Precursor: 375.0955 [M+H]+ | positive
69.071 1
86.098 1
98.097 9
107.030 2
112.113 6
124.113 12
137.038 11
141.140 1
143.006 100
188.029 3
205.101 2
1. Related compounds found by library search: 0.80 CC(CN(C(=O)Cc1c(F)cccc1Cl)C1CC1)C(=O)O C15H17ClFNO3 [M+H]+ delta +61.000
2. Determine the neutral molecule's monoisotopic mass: 374.0867
3. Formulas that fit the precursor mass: C14H25ClFO4PS (-0.4 ppm), C17H10N8O3 (+1.7 ppm), C16H20ClFN2O3S (+4.0 ppm), C12H24FN2O4PS2 (-4.5 ppm), C16H17F3N2O3S (-8.0 ppm); 157 CHNOPSFCl formulas within 10 ppm
4. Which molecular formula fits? C16H20ClFN2O3S
5. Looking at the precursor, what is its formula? C16H21ClFN2O3S+
6. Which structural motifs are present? amide, sulfonamide, benzene ring, aryl fluoride, aryl chloride
7. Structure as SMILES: O=C(Cc1c(F)cccc1Cl)N1CC(S(=O)(=O)NC2CCCC2)C1
8. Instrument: Bruker timsTOF Pro 2
9. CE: 40 eV
10. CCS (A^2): 185.2
